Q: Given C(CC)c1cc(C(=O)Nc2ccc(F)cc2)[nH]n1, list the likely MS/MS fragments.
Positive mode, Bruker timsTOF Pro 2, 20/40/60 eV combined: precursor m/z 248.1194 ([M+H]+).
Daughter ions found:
137.071 ... 1.000 (C7H9N2O+); 108.032 ... 0.098 (C5H4N2O+); 80.037 ... 0.059 (C4H4N2+)
Collision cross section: 157.8
